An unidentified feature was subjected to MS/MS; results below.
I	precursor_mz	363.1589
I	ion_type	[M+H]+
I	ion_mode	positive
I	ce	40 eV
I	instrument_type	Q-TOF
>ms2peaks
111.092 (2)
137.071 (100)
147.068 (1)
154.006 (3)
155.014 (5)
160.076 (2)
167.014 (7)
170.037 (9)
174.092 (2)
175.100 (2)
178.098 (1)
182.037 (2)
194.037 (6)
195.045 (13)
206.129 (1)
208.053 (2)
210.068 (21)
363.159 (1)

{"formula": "C18H23ClN4O2", "groups": "amide; methoxy; aniline nitrogen; benzene ring; pyrrolidine; pyrazole; aryl chloride", "smiles": "CCc1cc(C(=O)NC2CCN(c3cc(Cl)ccc3OC)C2)n(C)n1", "name": "N-[1-(5-chloro-2-methoxyphenyl)pyrrolidin-3-yl]-3-ethyl-1-methyl-1H-pyrazole-5-carboxamide"}
